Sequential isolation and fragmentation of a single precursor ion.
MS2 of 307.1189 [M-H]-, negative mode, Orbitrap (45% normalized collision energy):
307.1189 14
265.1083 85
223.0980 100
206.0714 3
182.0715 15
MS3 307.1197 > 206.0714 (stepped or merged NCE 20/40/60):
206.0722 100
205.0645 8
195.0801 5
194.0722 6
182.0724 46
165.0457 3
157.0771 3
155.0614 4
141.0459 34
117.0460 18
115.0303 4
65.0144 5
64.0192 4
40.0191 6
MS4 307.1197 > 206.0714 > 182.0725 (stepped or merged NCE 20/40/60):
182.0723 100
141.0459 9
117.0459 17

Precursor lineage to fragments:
C17H15N4O2- -(C4H7NO2)-> C13H8N3- -(C2)-> C11H8N3-
{"formula": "C17H16N4O2", "smiles": "CC(=O)Nc1cc(NC(C)=O)cc(-c2nc3ccccc3[nH]2)c1"}
